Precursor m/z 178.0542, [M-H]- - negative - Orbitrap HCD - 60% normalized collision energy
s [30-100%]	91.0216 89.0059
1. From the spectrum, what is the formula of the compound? C6H13NO3S
2. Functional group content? carboxylic acid, alcohol, primary amine, thioether
3. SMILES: NC(CSCCCO)C(=O)O
4. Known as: Fudosteine
